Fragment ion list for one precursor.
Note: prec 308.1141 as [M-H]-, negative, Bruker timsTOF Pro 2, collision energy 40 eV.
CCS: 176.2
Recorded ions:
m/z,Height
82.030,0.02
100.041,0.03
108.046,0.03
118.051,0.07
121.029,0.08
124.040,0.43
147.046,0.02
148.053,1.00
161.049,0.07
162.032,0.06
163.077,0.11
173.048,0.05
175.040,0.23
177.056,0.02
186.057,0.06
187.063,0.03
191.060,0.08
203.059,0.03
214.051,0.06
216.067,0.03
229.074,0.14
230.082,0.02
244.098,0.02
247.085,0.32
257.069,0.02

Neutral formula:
C15H19NO6
Annotated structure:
COc1ccc2c(c1)CC(C(=O)NCC(C)(O)C(=O)O)CO2
